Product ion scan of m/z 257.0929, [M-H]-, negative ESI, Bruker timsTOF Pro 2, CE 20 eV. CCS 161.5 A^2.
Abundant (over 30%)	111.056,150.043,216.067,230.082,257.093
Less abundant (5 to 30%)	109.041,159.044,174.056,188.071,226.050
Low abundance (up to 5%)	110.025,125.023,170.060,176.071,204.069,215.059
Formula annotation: C14H14N2O3. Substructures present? amide; alcohol; nitrile; benzene ring. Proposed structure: N#CCC1(O)CN(C(=O)C2Cc3ccccc3O2)C1.
